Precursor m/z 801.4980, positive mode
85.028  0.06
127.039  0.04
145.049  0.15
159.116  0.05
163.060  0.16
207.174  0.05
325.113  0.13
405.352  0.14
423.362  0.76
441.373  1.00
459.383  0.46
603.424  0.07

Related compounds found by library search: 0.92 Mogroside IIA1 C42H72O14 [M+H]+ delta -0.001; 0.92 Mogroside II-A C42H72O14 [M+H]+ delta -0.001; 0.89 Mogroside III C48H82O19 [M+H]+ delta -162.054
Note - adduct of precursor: [M+H]+
What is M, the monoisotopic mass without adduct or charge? 800.4922
Which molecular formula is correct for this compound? C42H72O14
Give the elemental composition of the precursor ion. C42H73O14+
Degree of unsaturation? 7
Chemical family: Steroids and steroid derivatives / Steroidal glycosides
Identify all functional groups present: alcohol; glycoside; steroid-type tetracycle
Structure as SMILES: CC(CCC(O)C(C)(C)O)C1CCC2(C)C3CC=C4C(CCC(OC5OC(COC6OC(CO)C(O)C(O)C6O)C(O)C(O)C5O)C4(C)C)C3(C)C(O)CC12C
Compound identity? Mogroside II-A2
Which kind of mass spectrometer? Orbitrap ID-X
Which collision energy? NCE 15
